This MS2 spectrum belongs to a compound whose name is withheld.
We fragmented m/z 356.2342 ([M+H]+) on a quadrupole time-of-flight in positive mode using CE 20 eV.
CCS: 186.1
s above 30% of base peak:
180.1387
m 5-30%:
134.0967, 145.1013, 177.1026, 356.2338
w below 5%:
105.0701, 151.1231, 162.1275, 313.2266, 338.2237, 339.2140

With [M+H]+ as the ion type, we get M = 356.2342 - 1.0073 = 355.2269.
Candidates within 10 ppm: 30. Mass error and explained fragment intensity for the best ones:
C18H30FN3O3 -0.6 ppm, 96%
C21H29N3O2 +2.7 ppm, 96%
C14H26FN9O +7.0 ppm, 95%
Candidate C21H29N3O2 preferred (+2.7 ppm, RDBE 9); candidates such as C18H30FN3O3 achieve the same coverage only with more heteroatom kinds.
Identify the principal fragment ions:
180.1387 C11H18NO+, loss of C10H12N2O
177.1026 C10H13N2O+, loss of C11H17NO
151.1231 C9H15N2+, loss of C12H15NO2
145.1013 C11H13+, loss of C10H17N3O2
134.0967 C9H12N+, loss of C12H18N2O2
These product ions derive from Cc1ccc(CC(CO)CNC(=O)NCc2cccc(N(C)C)c2)cc1, molecular formula C21H29N3O2.
